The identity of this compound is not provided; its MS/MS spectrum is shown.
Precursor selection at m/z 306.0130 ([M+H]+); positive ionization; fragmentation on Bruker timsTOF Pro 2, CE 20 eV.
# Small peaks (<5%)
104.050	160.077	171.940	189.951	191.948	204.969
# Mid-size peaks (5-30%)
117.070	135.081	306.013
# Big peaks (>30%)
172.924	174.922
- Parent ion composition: C14H13BrNO2+
- Assigned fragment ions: 172.924 C5H2BrO2+; 117.070 C9H9+
- Fragment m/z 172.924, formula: C5H2BrO2+
- Determine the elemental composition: C14H12BrNO2
- Anyone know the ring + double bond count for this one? 9
- Which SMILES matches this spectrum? c1cccc(C2(NC(=O)c3occc3Br)CC2)c1
